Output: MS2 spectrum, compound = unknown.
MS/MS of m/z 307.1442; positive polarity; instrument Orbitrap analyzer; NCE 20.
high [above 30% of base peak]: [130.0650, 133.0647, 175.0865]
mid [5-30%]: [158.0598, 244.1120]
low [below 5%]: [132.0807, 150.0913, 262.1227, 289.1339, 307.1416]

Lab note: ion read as [M+H]+, so M = 307.1442 - 1.0073 = 306.1369 Da.
Candidates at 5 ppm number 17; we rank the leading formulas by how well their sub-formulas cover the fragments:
C19H18N2O2 +0.3 ppm, 100%
C16H19FN2O3 -3.4 ppm, 97%
C7H21F2N6O3P -3.8 ppm, 97%
Scoring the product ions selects C19H18N2O2 (mass error +0.3 ppm, RDBE 12).
Formulas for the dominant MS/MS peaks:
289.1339 C19H17N2O+, loss of water (H2O)
175.0865 C10H11N2O+, loss of C9H8O
158.0598 C10H8NO+, loss of C9H11NO
133.0647 C9H9O+, loss of C10H10N2O
130.0650 C9H8N+, loss of C10H11NO2; indolylmethyl (quinolinium)
What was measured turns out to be O=C(Cc1c[nH]c2ccccc12)NC1c2ccccc2CC1O, i.e. C19H18N2O2.
